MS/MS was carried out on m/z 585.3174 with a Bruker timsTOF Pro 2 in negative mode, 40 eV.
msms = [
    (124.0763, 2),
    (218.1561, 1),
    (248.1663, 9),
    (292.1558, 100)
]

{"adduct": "[2M-H]-", "formula": "C16H23NO4", "groups": "carboxylic acid, amide, pyrrolidine", "name": "(3RS,4RS)-1-[(1RS&,2SR&,5SR&)-bicyclo[3.1.0]hexane-2-carbonyl]-4-(oxolan-3-yl)pyrrolidine-3-carboxylic acid", "smiles": "O=C(O)C1CN(C(=O)C2CCC3CC32)CC1C1CCOC1"}
